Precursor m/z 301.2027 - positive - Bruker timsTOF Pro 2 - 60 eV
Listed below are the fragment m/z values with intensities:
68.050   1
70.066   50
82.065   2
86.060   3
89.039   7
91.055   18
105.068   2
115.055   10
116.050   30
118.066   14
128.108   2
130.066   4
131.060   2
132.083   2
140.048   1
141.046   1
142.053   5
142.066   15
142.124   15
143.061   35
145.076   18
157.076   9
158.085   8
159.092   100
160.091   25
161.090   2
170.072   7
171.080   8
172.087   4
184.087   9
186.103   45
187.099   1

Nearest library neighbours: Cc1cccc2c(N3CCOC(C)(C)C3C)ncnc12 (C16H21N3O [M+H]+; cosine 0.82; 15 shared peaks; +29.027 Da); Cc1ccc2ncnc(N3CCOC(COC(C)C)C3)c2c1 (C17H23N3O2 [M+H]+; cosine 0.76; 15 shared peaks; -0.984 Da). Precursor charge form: [M+H]+. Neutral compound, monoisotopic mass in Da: 300.1950. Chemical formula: C17H24N4O. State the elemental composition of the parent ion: C17H25N4O+. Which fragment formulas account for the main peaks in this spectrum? 186.103 C11H12N3+; 145.076 C9H9N2+; 143.061 C9H7N2+; 142.124 C8H16NO+; 70.066 C4H8N+. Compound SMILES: Cc1cccc2c(NCCN3CCOCC3(C)C)ncnc12.
